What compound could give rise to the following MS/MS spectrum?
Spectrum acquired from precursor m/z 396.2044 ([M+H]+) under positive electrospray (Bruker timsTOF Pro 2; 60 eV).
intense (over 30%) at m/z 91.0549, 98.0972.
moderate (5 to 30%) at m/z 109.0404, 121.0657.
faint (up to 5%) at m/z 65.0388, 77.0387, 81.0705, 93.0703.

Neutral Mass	395.1957
Formula	C21H25N5O3
Rdbe	12
Groups	amide, methoxy, benzene ring, pyrazole
Name	2-(2-methoxyphenyl)-1-{2-[5-(1-methyl-1H-pyrazol-4-yl)-1,2,4-oxadiazol-3-yl]azepan-1-yl}ethan-1-one
Smiles	COc1ccccc1CC(=O)N1CCCCCC1c1noc(-c2cnn(C)c2)n1
